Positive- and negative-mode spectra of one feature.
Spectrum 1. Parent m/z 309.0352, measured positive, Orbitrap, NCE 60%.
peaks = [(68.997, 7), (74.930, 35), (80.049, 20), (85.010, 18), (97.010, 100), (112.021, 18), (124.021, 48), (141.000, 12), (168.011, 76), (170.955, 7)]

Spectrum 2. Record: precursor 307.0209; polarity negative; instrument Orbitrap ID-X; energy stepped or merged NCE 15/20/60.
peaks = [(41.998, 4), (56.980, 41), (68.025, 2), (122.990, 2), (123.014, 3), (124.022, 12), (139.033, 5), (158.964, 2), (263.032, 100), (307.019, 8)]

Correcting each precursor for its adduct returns 308.0279 from 309.0352 as [M+H]+; 308.0282 from 307.0209 as [M-H]-.
Which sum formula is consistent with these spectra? C13H12N2O3S2
Write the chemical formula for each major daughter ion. from the [M-H]- precursor, 139.033 C6H7N2S-; 124.022 C6H6NS-; 123.014 C6H5NS-; 41.998 CNO-
Best-matching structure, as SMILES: CC(=NNC(=O)Cc1cccs1)c1ccc(C(=O)O)s1
What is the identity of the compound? 5-[N-(2-thienylacetyl)ethanehydrazonoyl]-2-thiophenecarboxylic acid
